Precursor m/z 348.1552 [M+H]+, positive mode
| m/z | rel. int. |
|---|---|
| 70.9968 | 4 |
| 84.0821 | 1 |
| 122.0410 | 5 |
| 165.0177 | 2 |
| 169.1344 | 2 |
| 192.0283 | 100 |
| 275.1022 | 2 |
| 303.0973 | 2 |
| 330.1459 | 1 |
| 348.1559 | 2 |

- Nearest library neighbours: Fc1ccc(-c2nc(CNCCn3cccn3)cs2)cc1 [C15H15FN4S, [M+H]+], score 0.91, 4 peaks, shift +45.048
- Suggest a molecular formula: C18H22FN3OS
- Fragment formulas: 192.0283 C10H7FNS+
- Product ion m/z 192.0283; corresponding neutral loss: C8H16N2O
- Unsaturation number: 9
- Compound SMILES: CCNC(=O)C1CCCN(Cc2csc(-c3ccccc3F)n2)C1
- Instrument: Bruker timsTOF Pro 2
- Energy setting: 40 eV
- CCS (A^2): 181.9
